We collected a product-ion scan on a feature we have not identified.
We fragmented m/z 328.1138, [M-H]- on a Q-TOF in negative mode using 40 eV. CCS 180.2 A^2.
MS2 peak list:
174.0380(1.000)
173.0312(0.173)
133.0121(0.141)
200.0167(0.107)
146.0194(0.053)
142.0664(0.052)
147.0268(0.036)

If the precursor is [M-H]-, then M = 328.1138 + 1.0073 = 329.1211 Da.
formula_candidates=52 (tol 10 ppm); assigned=C17H19N3O2S; error=+3.9 ppm; rdbe=10
Fragment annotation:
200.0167 C11H6NOS-, loss of C6H12N2O
174.0380 C10H8NS-, loss of C7H10N2O2
173.0312 C10H7NS-, loss of C7H11N2O2
These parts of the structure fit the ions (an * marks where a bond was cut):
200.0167 *C(=O)Cc1nc(-c2ccccc2)cs1
174.0380 *Cc1nc(-c2ccccc2)cs1
173.0312 *Cc1nc(-c2ccccc2)cs1
The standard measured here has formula C17H19N3O2S and structure CN(C)C(=O)C1(NC(=O)Cc2nc(-c3ccccc3)cs2)CC1.
